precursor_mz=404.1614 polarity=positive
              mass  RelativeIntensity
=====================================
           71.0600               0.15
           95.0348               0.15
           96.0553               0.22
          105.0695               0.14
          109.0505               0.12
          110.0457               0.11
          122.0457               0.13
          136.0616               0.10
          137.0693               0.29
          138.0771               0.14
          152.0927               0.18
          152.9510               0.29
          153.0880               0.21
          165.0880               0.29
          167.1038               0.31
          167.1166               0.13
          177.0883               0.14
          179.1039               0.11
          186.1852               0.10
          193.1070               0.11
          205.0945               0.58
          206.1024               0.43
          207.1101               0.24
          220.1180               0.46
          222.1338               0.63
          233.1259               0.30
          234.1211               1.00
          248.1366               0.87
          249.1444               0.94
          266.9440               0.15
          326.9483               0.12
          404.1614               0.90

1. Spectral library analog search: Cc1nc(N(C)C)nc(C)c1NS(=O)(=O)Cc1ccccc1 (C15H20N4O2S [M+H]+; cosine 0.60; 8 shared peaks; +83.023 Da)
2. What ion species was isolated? [M+H]+
3. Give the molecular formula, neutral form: C16H21N9O2S
4. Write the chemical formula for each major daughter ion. 248.1366 C9H14N9+; 234.1211 C8H12N9+; 233.1259 C9H13N8+; 207.1101 C7H11N8+; 205.0945 C7H9N8+; 177.0883 C7H9N6+; 167.1166 C7H13N5+; 152.0927 C6H10N5+
5. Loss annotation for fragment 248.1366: C7H8O2S
6. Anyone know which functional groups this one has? sulfonamide; benzene ring
7. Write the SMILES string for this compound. Cc1ccc(S(=O)(=O)N(c2nc(N(C)C)nc(N(C)C)n2)n2cnnc2)cc1
8. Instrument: Orbitrap ID-X
9. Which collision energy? NCE 20/30/60 merged
